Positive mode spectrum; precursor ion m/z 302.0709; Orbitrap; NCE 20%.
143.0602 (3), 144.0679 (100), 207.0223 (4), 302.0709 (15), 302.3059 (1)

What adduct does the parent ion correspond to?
[M+H]+
Formula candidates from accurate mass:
C13H11N5O2S (+0.9 ppm), C12H13ClFN3O3 (+2.2 ppm), C11H18Cl2FNO3 (-3.8 ppm), C10H9F2N5O4 (+4.5 ppm), C11H16N3O3PS (-4.6 ppm); 23 CHNOPSFCl formulas within 5 ppm
Deduce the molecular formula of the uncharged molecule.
C13H11N5O2S
What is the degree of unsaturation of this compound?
11
Does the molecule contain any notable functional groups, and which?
aniline nitrogen; sulfonamide; benzene ring; pyridine; pyrimidine
Identify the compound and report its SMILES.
Nc1ncc(S(=O)(=O)Nc2cccc3cccnc23)cn1
